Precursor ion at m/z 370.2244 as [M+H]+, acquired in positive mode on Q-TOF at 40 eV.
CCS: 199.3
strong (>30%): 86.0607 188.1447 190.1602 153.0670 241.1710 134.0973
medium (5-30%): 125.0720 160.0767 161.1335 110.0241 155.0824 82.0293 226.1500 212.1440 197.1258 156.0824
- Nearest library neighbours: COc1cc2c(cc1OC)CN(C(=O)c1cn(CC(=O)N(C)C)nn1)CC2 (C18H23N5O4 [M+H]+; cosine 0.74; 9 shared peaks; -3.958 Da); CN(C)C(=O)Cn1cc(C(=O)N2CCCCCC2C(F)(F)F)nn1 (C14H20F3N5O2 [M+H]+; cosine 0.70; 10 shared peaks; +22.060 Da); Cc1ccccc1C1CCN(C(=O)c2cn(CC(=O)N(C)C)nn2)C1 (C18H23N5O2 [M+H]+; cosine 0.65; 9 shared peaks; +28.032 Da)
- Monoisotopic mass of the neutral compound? 369.2165
- Molecular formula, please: C20H27N5O2
- Ion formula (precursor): C20H28N5O2+
- What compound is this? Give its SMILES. CN(C)C(=O)Cn1cc(C(=O)N2CCc3ccc(C(C)(C)C)cc3C2)nn1
- Proposed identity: 2-[4-(7-tert-butyl-1,2,3,4-tetrahydroisoquinoline-2-carbonyl)-1H-1,2,3-triazol-1-yl]-N,N-dimethylacetamide
